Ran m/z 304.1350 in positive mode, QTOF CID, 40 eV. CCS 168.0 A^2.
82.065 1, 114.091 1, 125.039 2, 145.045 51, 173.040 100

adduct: [M+H]+
formula: C17H18FNO3
fragments: 173.040 C11H6FO+, 145.045 C10H6F+
smiles: COC1CC(CO)N(C(=O)c2ccc(F)c3ccccc23)C1
